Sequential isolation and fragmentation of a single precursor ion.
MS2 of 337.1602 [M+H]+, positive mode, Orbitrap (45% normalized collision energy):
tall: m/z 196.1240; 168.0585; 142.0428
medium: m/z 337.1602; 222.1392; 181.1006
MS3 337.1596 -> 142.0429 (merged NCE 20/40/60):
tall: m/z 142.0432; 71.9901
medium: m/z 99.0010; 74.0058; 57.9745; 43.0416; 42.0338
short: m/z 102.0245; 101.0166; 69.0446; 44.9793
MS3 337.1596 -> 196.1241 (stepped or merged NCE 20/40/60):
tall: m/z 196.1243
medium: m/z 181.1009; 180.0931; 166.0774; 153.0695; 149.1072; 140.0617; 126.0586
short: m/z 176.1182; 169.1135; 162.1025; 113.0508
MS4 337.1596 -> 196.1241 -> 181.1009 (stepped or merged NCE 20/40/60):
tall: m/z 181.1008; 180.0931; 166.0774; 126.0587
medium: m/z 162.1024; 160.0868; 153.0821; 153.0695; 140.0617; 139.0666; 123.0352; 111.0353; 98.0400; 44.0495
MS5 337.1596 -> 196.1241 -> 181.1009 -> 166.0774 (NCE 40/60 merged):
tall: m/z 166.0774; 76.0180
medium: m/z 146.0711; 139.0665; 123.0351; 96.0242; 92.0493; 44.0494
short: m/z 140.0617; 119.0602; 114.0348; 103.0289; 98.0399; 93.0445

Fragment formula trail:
C15H22FN6S+ -(C10H14FN3)-> C5H8N3S+
C15H22FN6S+ -(C5H7N3S)-> C10H15FN3+ -(CH3)-> C9H12FN3+ -(CH3)-> C8H9FN3+
Q: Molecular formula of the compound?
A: C15H21FN6S
Q: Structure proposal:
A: Fc1c(N2CCN(c3nnc(C)s3)CC2)ncnc1C(C)(C)C
